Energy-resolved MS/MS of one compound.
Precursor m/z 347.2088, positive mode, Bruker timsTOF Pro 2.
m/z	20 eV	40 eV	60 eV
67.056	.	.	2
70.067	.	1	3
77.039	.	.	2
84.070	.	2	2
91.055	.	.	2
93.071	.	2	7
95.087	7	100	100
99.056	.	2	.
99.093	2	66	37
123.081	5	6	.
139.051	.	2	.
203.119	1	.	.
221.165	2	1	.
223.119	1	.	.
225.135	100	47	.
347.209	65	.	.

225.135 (C10H17N4O2+) dominates at low energy and 95.087 (C7H11+) at high energy.
Adduct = [M+H]+
Formula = C18H26N4O3
Smiles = Cc1cc(NC(=O)CN2CCN(C(=O)C3CC4CCC3C4)CC2)no1
Name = 2-(4-{bicyclo[2.2.1]heptane-2-carbonyl}piperazin-1-yl)-N-(5-methyl-1,2-oxazol-3-yl)acetamide
